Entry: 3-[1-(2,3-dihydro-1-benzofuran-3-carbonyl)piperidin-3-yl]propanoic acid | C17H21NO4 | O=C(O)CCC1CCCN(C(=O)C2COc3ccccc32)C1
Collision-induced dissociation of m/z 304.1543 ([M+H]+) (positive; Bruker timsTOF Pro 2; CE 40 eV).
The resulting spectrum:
strong (30-100%):
91.0547 [C7H7+] / 96.0818 [C6H10N+] / 119.0499 [C8H7O+] / 140.1082 [C8H14NO+]
medium (5-30%):
95.0860 [C7H11+]
weak (0-5%):
81.0700 [C6H9+] / 123.0806 [C8H11O+] / 138.0925 [C8H12NO+] / 147.0455 [C9H7O2+] / 158.1182 [C8H16NO2+] / 170.1191 [C9H16NO2+]
CCS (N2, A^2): 168.0
